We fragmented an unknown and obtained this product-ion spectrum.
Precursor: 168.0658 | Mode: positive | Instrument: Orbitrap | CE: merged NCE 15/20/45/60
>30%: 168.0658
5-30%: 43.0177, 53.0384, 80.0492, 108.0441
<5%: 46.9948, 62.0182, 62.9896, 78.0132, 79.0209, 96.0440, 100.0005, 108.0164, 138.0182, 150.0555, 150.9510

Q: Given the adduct [M+H]+, what is the neutral mass? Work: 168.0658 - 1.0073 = 167.0585 Da.
2 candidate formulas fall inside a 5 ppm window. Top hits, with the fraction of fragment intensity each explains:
C8H9NO3 +1.7 ppm, 79%
C6H11F2NS +3.0 ppm, 39%
The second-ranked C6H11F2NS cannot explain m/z 108.0441, whereas C8H9NO3 assigns it as C6H6NO+.
With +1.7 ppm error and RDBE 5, C8H9NO3 fits the fragments better than the alternatives.
Fragments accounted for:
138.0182 C6H4NO3+, loss of C2H6
108.0441 C6H6NO+, loss of C2H4O2
80.0492 C5H6N+, loss of C3H4O3
Bond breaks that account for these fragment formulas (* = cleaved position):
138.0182 *C(*)c1nc(C(=O)O)c(C)o1
108.0441 *c1nc(C2CC2)oc1*
Pretty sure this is C1(c2nc(C(=O)O)c(C)o2)CC1 - formula checks out as C8H9NO3.
